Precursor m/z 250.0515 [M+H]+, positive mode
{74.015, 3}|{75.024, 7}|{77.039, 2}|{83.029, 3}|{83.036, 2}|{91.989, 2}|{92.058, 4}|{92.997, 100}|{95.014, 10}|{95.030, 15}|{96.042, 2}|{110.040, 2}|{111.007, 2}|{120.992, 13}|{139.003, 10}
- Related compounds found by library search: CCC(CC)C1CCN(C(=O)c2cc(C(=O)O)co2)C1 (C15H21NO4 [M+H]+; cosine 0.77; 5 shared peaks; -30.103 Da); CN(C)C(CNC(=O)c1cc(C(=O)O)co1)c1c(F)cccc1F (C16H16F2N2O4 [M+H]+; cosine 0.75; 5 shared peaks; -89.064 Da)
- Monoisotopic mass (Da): 249.0437
- What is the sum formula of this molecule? C12H8FNO4
- Top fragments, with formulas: 120.992 C6HO3+; 95.030 C6H4F+; 92.997 C5HO2+
- 2D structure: O=C(O)c1coc(C(=O)Nc2cccc(F)c2)c1
- Instrument: Bruker timsTOF Pro 2
- Which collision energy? 60 eV
- CCS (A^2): 153.0
